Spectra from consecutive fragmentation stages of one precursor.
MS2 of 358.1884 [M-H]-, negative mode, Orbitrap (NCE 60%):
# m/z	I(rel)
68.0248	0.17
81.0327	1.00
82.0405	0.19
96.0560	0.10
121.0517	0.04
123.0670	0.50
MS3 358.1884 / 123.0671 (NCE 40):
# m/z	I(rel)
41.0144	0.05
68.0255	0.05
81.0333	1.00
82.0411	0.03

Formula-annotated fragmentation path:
C18H24N5O3-, minus C13H17NO3 gives C5H7N4-
- Composition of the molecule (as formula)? C18H25N5O3
- Propose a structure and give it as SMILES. COc1ccc(CC(C)CNC(=O)N2CCn3cnnc3C2)cc1OC
